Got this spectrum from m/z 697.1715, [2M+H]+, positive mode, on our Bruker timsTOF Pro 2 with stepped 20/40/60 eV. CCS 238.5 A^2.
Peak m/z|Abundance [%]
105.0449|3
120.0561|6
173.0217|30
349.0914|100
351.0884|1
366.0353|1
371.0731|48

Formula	C16H11F3N4O2
Fragments	120.0561 C6H6N3+
Rdbe	12
Groups	amide; benzene ring; pyridine; trifluoromethyl
Smiles	O=C(NCc1nc(-c2ccccn2)no1)c1ccc(C(F)(F)F)cc1
